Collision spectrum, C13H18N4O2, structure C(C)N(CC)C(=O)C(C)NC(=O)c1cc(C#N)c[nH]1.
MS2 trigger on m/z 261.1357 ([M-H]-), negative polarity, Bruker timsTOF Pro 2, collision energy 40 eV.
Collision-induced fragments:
WEAK, 0-5%: 116.0251 [C6H2N3-] / 147.0442 / 188.0464 [C9H6N3O2-]
MEDIUM, 5-30%: 90.0229 [C5H2N2-] / 103.0305 [C6H3N2-] / 117.0462 [C7H5N2-] / 118.0177 [C6H2N2O-] / 129.0332 / 144.0575 [C8H6N3-] / 160.0518 [C8H6N3O-]
STRONG, 30-100%: 91.0307 [C5H3N2-]
Ion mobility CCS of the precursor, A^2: 164.8
